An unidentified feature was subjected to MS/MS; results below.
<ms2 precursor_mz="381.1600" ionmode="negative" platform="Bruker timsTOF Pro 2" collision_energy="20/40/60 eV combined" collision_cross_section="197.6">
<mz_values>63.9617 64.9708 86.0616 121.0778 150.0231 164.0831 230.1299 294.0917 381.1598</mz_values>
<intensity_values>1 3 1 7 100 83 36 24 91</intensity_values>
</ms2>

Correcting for [M-H]-, the parent compound comes out at 381.1600 + 1.0073 = 382.1673 Da.
Candidate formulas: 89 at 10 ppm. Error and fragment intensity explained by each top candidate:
C17H26N4O4S -0.5 ppm, 100%
C11H27N8O3PS +2.2 ppm, 100%
C10H23FN10O3S +3.5 ppm, 100%
Tie-break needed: C17H26N4O4S = C11H27N8O3PS on fragment coverage. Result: C17H26N4O4S (-0.5 ppm, RDBE 7).
Interpretation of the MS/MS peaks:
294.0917 C13H16N3O3S-, loss of morpholine (C4H9NO)
230.1299 C13H16N3O-, loss of C4H9NO3S
164.0831 C8H10N3O-, loss of C9H15NO3S
150.0231 C4H8NO3S-, loss of C13H17N3O
121.0778 C7H9N2-, loss of C10H16N2O4S
Confirmed: O=C(c1[nH]nc2c1CCCC2)N1CCCC(S(=O)(=O)N2CCOCC2)C1 (C17H26N4O4S).
